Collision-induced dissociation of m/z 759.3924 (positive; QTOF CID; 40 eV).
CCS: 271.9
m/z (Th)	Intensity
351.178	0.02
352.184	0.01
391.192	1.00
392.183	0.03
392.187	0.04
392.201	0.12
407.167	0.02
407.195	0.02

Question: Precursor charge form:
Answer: [2M+Na]+
Question: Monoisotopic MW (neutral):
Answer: 368.2012
Question: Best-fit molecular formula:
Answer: C21H25FN4O
